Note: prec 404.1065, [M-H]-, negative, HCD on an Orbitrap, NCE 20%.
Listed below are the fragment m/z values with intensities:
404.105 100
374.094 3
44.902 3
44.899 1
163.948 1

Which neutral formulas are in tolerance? C19H17F2N3O5 (+0.4 ppm), C8H21F5N7O2PS (+0.6 ppm), C16H24ClF4NO2S (-3.6 ppm); 89 CHNOPSFCl formulas within 5 ppm
Which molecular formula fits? C19H17F2N3O5
Neutral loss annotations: CH2O (formaldehyde) to 374.094
SMILES: O=c1c(C(=O)NCc2ccc(F)cc2F)cn2c(c1O)C(=O)N1C(C)COC1C2
Compound: Cabotegravir
